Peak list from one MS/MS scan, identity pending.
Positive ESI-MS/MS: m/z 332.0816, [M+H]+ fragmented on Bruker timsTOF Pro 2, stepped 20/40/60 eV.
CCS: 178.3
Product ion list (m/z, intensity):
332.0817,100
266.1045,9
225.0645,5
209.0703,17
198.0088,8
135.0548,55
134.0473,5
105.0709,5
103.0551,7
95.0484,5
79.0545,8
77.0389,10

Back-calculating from [M+H]+, 332.0816 - 1.0073 yields a neutral mass of 331.0743 Da.
Formula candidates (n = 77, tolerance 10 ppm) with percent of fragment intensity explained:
C14H13N5O3S +1.2 ppm, 100%
C11H14FN5O4S -2.2 ppm, 100%
C12H18N3O4PS -3.7 ppm, 100%
C9H13F4N5O2S +5.2 ppm, 94%
Tied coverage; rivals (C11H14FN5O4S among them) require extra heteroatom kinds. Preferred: C14H13N5O3S, +1.2 ppm, RDBE 11.
My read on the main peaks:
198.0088 C5H4N5O2S+, loss of C9H10O
134.0473 C5H4N5+, loss of C9H10O3S
103.0551 C8H7+, loss of C6H7N5O3S
79.0545 C6H7+, loss of C8H7N5O3S
77.0389 C6H5+, loss of C8H9N5O3S; phenyl
Annotated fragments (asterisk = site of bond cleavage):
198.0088 *S(=O)(=O)Nc1nc2ncccn2n1
134.0473 *Nc1nc2ncccn2n1
79.0545 *c1ccc(*)cc1
77.0389 *c1ccc(*)cc1
In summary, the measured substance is n12cccnc1nc(NS(=O)(=O)c1ccc(OC3CC3)cc1)n2, of composition C14H13N5O3S.
